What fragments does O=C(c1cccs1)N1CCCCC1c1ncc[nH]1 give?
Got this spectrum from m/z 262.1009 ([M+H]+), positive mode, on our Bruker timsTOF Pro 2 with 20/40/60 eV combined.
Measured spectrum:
81.0454|0.03[C4H5N2+] 82.9955|0.06[C4H3S+] 84.0814|0.11[C5H10N+] 107.0611|0.05[C6H7N2+] 110.9909|1.00[C5H3OS+] 119.0615|0.02[C7H7N2+] 135.0927|0.14[C8H11N2+] 178.0983|0.02[C9H12N3O+] 179.0281|0.05 193.0436|0.06 194.0602|0.03 262.1016|0.45[C13H16N3OS+]
Collision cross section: 156.9
